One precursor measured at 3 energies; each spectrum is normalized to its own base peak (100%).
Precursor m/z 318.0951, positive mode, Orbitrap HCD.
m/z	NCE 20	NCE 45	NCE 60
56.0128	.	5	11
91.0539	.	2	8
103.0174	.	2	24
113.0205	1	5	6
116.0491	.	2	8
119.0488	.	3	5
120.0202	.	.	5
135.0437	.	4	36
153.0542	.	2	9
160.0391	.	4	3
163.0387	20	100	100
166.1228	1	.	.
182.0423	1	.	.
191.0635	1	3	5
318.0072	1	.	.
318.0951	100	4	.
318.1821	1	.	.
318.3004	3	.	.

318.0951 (C14H15F3NO4+) dominates at low energy and 163.0387 (C9H7O3+) at high energy.
{"adduct": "[M+H]+", "fragments": "163.0387 C9H7O3+, 135.0437 C8H7O2+, 103.0174 C7H3O+, 56.0128 C2H2NO+", "formula": "C14H14F3NO4", "smiles": "c1(C(=O)OC)ccc(C(=O)N2CC(OCC(F)(F)F)C2)cc1"}
